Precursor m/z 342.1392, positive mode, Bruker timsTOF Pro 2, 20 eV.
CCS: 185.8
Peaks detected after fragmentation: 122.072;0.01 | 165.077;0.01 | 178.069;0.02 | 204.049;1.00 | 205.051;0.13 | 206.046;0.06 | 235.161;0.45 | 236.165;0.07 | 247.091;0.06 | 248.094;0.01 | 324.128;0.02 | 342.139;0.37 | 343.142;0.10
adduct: [M+H]+
fragments: 247.091 C13H15N2OS+, 204.049 C11H10NOS+
formula: C17H19N5OS
rdbe: 11
name: 3,4,6-trimethyl-N-{2-[(pyrazin-2-yl)amino]ethyl}thieno[2,3-b]pyridine-2-carboxamide
smiles: Cc1cc(C)c2c(C)c(C(=O)NCCNc3cnccn3)sc2n1
